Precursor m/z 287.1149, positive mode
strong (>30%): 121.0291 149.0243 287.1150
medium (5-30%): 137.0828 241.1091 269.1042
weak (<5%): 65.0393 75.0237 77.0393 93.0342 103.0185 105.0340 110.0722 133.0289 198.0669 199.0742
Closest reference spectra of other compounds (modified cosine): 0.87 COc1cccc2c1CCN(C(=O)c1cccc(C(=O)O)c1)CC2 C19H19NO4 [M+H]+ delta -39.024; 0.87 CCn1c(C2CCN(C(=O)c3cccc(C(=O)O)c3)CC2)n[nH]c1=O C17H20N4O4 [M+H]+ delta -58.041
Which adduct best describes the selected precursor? [M+H]+
Possible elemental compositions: C14H14N4O3 (+3.6 ppm), C9H20FN2O5P (-6.2 ppm), C9H14F4N4O2 (+8.2 ppm), C11H18N4O3S (-8.2 ppm), C12H24Cl2O3 (-9.2 ppm); 34 CHNOPSFCl formulas within 10 ppm
Which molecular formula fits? C14H14N4O3
Composition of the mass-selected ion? C14H15N4O3+
Assigned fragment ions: 269.1042 C14H13N4O2+, 241.1091 C13H13N4O+, 149.0243 C8H5O3+, 137.0828 C6H9N4+, 121.0291 C7H5O2+
Signature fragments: 105.0340 = benzoyl
What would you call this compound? 3-{3-methyl-5H,6H,7H,8H-[1,2,4]triazolo[4,3-a]pyrazine-7-carbonyl}benzoic acid
Structure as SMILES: Cc1nnc2n1CCN(C(=O)c1cccc(C(=O)O)c1)C2
MS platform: Bruker timsTOF Pro 2
Which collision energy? 20/40/60 eV combined
CCS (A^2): 170.2
